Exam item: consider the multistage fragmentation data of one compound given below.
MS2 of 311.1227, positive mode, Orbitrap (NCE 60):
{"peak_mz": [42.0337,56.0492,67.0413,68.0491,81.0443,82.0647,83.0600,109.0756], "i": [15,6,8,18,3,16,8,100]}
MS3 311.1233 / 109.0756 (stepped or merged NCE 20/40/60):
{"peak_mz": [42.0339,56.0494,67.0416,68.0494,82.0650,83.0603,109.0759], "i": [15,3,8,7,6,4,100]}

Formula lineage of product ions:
C13H14F3N6+, minus C7H5F3N4 gives C6H9N2+
ADDUCT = [M+H]+
FORMULA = C13H13F3N6
SMILES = Cn1cc(CCNc2nccn3nc(C(F)(F)F)cc23)cn1
